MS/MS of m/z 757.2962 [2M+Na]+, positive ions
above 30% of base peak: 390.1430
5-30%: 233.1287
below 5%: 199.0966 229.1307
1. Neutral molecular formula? C20H21N3O4
2. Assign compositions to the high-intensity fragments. 390.1430 C20H21N3NaO4+, 233.1287 C13H17N2O2+, 229.1307 C12H18N2NaO+
3. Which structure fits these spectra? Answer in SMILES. Cc1cc(C)c(NC(=O)CN(C)C(=O)c2cc(-c3ccco3)on2)c(C)c1
4. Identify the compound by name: 2-{1-[5-(furan-2-yl)-1,2-oxazol-3-yl]-N-methylformamido}-N-(2,4,6-trimethylphenyl)acetamide
5. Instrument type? Bruker timsTOF Pro 2
6. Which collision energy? 60 eV
7. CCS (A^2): 268.1
